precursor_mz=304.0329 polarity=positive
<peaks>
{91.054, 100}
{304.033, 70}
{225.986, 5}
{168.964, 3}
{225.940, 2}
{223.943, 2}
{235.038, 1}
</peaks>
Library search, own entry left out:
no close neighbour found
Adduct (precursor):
[M+H]+
What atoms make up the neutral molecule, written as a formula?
C15H14BrNO
What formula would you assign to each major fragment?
225.986 C9H9BrNO+, 168.964 C7H6Br+, 91.054 C7H7+
What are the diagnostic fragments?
91.054 = benzyl/tropylium
Rings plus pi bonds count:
9
Proposed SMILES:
c1cccc(Br)c1CC(=O)NCc1ccccc1
MS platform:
Orbitrap ID-X
CE:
NCE 20
